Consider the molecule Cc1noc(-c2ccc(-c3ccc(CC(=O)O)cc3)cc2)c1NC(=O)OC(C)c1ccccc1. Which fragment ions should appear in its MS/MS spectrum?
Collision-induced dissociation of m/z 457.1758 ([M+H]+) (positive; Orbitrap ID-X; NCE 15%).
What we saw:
105.0695: 100, 309.1238: 17, 353.1136: 7, 281.1289: 5, 457.1763: 4, 239.0704: 3, 292.0975: 3
